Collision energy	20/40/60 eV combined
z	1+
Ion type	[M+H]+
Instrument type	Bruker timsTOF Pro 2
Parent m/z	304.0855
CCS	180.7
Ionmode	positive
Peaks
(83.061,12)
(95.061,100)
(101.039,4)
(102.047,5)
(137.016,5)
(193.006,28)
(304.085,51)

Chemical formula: C15H14ClN3O2. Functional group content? amide; benzene ring; furan; pyrazole; aryl chloride. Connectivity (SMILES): Cc1c(C(=O)NCc2cnn(C)c2)oc2ccc(Cl)cc12.
